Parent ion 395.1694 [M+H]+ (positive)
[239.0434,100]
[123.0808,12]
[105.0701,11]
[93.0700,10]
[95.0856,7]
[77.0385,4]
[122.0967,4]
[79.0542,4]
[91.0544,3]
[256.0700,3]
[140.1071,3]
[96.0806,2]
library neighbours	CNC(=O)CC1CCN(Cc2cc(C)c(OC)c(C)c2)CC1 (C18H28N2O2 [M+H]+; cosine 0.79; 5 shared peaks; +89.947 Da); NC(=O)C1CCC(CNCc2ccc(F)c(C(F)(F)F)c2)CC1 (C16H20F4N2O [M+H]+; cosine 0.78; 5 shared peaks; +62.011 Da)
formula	C19H21F3N4O2
smiles	NC1CC(NC(=O)c2cc(C(F)(F)F)n(-c3ccccc3)n2)C12CCOCC2
name	N-{3-amino-7-oxaspiro[3.5]nonan-1-yl}-1-phenyl-5-(trifluoromethyl)-1H-pyrazole-3-carboxamide
instrument	Bruker timsTOF Pro 2
collision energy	40 eV
ccs	196.6
